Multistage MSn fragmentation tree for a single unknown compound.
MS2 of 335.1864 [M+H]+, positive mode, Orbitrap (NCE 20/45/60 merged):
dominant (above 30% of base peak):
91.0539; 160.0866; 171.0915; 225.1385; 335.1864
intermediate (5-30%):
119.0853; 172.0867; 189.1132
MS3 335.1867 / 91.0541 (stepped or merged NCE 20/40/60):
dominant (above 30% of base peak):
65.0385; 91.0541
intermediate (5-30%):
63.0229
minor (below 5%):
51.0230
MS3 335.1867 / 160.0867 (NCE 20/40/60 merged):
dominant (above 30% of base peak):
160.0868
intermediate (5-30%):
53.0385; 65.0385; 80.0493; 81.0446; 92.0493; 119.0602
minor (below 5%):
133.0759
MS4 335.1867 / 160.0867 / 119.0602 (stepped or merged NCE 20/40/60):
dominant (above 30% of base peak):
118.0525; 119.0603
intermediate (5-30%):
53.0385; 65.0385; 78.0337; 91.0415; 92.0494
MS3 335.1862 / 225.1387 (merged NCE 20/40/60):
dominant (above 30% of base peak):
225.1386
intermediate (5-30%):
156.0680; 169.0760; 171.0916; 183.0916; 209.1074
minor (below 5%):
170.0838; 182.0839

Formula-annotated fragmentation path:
C20H23N4O+, minus C13H16N4O gives C7H7+
C20H23N4O+, minus C11H13NO gives C9H10N3+, minus C2H3N gives C7H7N2+
Question: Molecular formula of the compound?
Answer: C20H22N4O
Question: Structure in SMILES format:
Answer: c12c(cnc3cc(C)nn13)CN(C(=O)C(CC)c1ccccc1)CC2
